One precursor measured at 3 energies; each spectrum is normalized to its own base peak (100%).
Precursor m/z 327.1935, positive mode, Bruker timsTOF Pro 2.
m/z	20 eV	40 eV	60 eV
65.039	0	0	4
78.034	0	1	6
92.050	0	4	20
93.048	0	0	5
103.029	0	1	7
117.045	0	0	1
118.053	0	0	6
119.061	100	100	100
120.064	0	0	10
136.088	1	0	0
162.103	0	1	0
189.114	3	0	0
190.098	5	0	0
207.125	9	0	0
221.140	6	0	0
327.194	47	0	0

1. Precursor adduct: [M+H]+
2. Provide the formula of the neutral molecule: C17H22N6O
3. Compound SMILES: Cn1cc(CNCC2CCC(c3nc(C4CC4)n[nH]3)O2)cc1C#N
